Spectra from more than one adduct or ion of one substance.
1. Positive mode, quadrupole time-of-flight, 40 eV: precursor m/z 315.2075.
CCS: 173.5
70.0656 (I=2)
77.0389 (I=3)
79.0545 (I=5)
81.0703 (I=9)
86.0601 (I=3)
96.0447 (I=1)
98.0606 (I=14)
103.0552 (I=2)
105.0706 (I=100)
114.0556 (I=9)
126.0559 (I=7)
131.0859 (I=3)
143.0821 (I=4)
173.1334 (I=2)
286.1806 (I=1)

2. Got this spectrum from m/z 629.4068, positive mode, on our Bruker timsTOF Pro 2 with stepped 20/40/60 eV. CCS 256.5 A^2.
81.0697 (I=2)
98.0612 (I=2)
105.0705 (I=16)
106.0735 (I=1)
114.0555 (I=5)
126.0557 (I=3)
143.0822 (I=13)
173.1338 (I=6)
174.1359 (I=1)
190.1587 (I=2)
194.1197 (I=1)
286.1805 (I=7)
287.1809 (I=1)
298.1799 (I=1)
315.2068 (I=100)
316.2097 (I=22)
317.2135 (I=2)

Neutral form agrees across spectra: 314.2002 from 315.2075 as [M+H]+; 314.1998 from 629.4068 as [2M+H]+.
Formula	C19H26N2O2
Fragments	from the [M+H]+ precursor, 126.0559 C6H8NO2+; 114.0556 C5H8NO2+; 105.0706 C8H9+; 98.0606 C5H8NO+; 81.0703 C6H9+
Name	N-{[1-(3-methylphenyl)cyclopentyl]methyl}-6-oxopiperidine-3-carboxamide
Smiles	Cc1cccc(C2(CNC(=O)C3CCC(=O)NC3)CCCC2)c1
